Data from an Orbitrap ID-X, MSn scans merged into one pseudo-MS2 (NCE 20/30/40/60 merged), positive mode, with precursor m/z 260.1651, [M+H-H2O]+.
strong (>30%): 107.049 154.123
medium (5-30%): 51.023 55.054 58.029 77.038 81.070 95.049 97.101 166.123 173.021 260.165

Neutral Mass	277.1678
Precursor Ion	C16H22NO2+
Fragments	154.123 C9H16NO+; 107.049 C7H7O+; 95.049 C6H7O+
Diagnostic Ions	107.049 = hydroxybenzyl; 77.038 = phenyl
Formula	C16H23NO3
Rdbe	6
Groups	amide, phenol, alcohol, benzene ring
Smiles	CN(Cc1ccc(O)cc1)C(=O)CC1(O)CCCCC1
